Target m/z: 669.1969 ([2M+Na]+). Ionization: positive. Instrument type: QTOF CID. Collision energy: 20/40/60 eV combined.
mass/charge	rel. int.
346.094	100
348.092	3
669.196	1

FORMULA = C15H18ClN3O3
